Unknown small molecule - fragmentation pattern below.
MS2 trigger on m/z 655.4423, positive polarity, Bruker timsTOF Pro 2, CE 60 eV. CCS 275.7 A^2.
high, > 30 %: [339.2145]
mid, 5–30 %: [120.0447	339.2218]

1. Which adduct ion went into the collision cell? [2M+Na]+
2. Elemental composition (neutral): C18H28N4O
3. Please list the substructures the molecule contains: amide; pyrrolidine
4. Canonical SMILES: C(CC1CCCN1C(=O)C1CCc2[nH]nnc2C1)C1CCCC1
